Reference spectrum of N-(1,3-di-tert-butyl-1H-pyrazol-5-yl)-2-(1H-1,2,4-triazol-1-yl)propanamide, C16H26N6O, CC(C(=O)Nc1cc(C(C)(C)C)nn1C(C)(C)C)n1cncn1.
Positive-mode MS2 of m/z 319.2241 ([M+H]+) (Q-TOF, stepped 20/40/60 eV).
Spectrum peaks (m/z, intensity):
96.0564 (3, C4H6N3+), 110.0721 (10), 120.0566 (2), 138.0671 (7), 140.1192 (4, C7H14N3+), 150.1037 (7, C8H12N3+), 151.1104 (4), 166.1348 (29, C9H16N3+), 176.1193 (10, C10H14N3+), 194.1294 (40, C10H16N3O+), 263.1626 (100, C12H19N6O+), 319.2249 (2, C16H27N6O+)
